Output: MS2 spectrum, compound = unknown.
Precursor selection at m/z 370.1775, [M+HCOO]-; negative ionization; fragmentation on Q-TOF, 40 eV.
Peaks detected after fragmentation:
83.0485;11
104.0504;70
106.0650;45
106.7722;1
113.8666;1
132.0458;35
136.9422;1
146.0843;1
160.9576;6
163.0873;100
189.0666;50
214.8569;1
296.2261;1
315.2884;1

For [M+HCOO]- the neutral molecule weighs 370.1775 - 44.9982 = 325.1793.
Formula: C19H23N3O2, +0.8 ppm, RDBE 10 (one of 28 candidates at 10 ppm).
Top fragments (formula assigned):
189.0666 C10H9N2O2-, loss of C10H15NO2
163.0873 C9H11N2O-, loss of C11H13NO3
132.0458 C8H6NO-, loss of C12H18N2O3
106.0650 C7H8N-, loss of C13H16N2O4
104.0504 C7H6N-, loss of C13H18N2O4
Fragment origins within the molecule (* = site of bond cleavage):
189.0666 *C(=O)NCc1cccc(C(=O)NC)c1
163.0873 *NCc1cccc(C(=O)NC)c1
132.0458 *c1cccc(C(=O)NC)c1
All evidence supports C19H23N3O2 with the connectivity CCc1ccc(CNC(=O)NCc2cccc(C(=O)NC)c2)cc1.
